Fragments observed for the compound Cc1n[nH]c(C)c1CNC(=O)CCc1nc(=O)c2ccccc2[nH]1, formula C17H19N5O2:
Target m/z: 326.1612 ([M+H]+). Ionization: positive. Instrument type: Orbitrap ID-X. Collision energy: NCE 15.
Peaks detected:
s (over 30%): 109.0759	201.0658	218.0923	326.1608
m (5 to 30%): 126.1024
